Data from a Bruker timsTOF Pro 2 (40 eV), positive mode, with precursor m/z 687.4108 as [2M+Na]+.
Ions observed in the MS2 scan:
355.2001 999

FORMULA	C19H28N2O3
PRECURSOR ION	C38H56N4NaO6+
FRAGMENTS	355.2001 C19H28N2NaO3+
